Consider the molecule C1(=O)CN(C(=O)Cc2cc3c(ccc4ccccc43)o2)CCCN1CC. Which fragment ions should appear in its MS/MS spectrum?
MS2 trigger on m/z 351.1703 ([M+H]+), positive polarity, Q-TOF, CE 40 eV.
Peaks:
  72.082 [4] C4H10N+
  115.124 [3] C6H15N2+
  143.119 [4] C7H15N2O+
  152.062 [4] C12H8+
  153.071 [13] C12H9+
  181.066 [100] C13H9O+
  195.081 [2]
  209.061 [47] C14H9O2+
  221.061 [6] C15H9O2+
CCS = 174.4
